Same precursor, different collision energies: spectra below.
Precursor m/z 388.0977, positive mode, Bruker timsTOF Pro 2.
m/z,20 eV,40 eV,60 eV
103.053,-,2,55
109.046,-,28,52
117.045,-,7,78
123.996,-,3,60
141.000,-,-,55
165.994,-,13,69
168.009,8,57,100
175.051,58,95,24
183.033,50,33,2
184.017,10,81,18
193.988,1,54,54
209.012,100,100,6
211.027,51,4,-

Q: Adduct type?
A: [M+H]+
Q: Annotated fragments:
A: 184.017 C8H7ClNO2+; 109.046 C7H6F+; 103.053 C8H7+
Q: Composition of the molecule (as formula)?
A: C18H15ClFN5O2
Q: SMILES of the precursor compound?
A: COc1cc(-n2cnnn2)c(Cl)cc1C(=O)NC1CC1c1cccc(F)c1
